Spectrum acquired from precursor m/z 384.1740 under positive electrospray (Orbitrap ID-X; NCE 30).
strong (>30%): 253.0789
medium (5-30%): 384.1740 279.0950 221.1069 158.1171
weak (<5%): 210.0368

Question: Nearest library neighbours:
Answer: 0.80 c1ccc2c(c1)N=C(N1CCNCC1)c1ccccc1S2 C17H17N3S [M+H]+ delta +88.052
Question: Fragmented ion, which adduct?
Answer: [M+H]+
Question: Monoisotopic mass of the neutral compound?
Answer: 383.1667
Question: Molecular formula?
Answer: C21H25N3O2S
Question: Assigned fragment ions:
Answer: 279.0950 C17H15N2S+; 253.0789 C15H13N2S+; 158.1171 C8H16NO2+
Question: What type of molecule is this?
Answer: Organoheterocyclic compounds > Benzothiazepines > Dibenzothiazepines
Question: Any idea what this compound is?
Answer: quetiapine
Question: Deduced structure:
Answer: OCCOCCN1CCN(C2=Nc3ccccc3Sc3ccccc32)CC1
